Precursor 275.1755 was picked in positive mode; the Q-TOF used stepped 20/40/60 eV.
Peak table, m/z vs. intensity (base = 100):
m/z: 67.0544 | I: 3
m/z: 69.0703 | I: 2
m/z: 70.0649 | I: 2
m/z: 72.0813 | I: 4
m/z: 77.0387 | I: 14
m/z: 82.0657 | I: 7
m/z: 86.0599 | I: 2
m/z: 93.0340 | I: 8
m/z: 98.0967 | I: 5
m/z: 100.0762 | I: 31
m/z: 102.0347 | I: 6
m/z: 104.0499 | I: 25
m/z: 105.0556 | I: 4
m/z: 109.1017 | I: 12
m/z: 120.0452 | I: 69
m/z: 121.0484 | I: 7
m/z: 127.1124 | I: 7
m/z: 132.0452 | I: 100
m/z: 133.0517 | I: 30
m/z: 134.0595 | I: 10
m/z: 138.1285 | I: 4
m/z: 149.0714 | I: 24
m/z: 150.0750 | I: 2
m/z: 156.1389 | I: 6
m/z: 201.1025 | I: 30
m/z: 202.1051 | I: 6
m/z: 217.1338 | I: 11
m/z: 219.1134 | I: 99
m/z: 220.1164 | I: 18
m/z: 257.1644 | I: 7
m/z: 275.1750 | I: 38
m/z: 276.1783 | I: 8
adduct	[M+H]+
neutral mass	274.1681
diagnostic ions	77.0387 = phenyl
formula	C16H22N2O2
groups	secondary amine; benzene ring
smiles	CC1(C)CC(NCc2nc3ccccc3o2)C(C)(C)O1
